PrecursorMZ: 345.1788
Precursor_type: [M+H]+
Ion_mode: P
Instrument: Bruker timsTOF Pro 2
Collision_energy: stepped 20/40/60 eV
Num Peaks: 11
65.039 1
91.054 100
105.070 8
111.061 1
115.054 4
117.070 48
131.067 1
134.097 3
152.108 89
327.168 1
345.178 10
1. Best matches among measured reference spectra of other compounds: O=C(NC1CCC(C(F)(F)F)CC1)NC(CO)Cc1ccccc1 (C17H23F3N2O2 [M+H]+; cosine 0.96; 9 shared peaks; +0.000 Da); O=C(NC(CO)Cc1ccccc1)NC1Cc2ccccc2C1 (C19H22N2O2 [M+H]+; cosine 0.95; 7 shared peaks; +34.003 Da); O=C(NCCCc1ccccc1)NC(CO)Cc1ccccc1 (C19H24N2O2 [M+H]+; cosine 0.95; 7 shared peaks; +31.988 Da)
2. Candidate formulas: C17H23F3N2O2 (+1.0 ppm), C11H25FN4O7 (+2.3 ppm), C19H30ClFS (-7.4 ppm), C16H25FN2O5 (-9.4 ppm); 50 CHNOPSFCl formulas within 10 ppm
3. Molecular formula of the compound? C17H23F3N2O2
4. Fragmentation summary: 117.070 C9H9+; 115.054 C9H7+; 105.070 C8H9+; 91.054 C7H7+
5. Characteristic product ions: 91.054 = benzyl/tropylium
6. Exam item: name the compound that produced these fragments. 3-[(2S)-1-hydroxy-3-phenylpropan-2-yl]-1-[3-(trifluoromethyl)cyclohexyl]urea
7. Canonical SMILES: O=C(NC(CO)Cc1ccccc1)NC1CCCC(C(F)(F)F)C1
